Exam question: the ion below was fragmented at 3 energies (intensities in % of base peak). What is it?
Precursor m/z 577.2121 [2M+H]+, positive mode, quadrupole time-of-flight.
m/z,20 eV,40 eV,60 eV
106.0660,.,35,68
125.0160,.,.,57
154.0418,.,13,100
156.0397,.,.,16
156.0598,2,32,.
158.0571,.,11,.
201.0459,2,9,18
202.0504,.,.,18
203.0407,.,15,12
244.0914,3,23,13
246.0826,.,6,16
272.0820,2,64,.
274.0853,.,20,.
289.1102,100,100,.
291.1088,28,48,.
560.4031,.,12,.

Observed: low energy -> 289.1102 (C16H18ClN2O+) base peak; high energy -> 154.0418 (C8H9ClN+) base peak.
Question: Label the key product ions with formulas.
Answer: 289.1102 C16H18ClN2O+, 154.0418 C8H9ClN+, 125.0160 C7H6Cl+, 106.0660 C7H8N+
Question: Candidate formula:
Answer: C16H17ClN2O
Question: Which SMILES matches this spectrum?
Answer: CN(Cc1ccccc1Cl)C(=O)C(N)c1ccccc1
